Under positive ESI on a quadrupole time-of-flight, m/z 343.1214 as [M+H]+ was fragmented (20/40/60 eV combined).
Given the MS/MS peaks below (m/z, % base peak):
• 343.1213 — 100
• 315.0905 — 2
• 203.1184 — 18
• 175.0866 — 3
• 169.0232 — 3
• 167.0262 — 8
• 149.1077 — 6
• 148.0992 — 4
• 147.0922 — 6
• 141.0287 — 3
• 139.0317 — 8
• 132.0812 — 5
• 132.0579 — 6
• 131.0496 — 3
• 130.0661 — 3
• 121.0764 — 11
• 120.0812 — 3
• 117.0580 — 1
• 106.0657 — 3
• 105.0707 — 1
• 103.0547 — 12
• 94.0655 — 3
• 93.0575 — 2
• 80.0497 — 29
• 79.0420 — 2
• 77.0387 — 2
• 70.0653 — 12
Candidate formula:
C19H19ClN2O2
Can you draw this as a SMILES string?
O=C(C1COc2ccc(Cl)cc2C1)N1CCCC1c1ccncc1
